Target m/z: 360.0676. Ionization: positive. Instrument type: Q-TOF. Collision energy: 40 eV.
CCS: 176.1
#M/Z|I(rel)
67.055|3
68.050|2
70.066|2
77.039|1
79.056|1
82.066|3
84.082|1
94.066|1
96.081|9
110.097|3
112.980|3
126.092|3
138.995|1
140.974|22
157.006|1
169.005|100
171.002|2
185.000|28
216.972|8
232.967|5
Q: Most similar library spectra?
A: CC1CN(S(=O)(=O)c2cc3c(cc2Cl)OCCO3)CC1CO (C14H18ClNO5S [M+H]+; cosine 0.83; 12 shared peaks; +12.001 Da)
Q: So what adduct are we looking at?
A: [M+H]+
Q: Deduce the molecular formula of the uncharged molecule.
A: C15H18ClNO5S
Q: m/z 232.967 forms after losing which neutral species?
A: C7H13NO
Q: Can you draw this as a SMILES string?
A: N1(S(=O)(=O)c2cc3c(cc2Cl)OCCO3)CCOC(C2CC2)C1
